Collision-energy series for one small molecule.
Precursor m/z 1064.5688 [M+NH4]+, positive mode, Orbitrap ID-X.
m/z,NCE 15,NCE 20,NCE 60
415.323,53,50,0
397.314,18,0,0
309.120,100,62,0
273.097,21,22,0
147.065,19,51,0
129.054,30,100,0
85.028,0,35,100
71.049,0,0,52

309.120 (C12H21O9+) is most intense at low collision energy but is overtaken by 85.028 (C4H5O2+) at high collision energy.
fragments: 397.314 C27H41O2+, 309.120 C12H21O9+, 147.065 C6H11O4+, 129.054 C6H9O3+, 85.028 C4H5O2+, 71.049 C4H7O+
formula: C51H82O22
class: Steroids and steroid derivatives
np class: Terpenoids / Steroids / Spirostane steroids
smiles: CC1CCC2(OC1)OC1CC3C4CC=C5CC(OC6OC(CO)C(OC7OC(CO)C(O)C(OC8OC(CO)C(O)C(O)C8O)C7O)C(O)C6OC6OC(C)C(O)C(O)C6O)CCC5(C)C4CCC3(C)C1C2C
name: Zingiberen newsaponin
main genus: Dioscorea
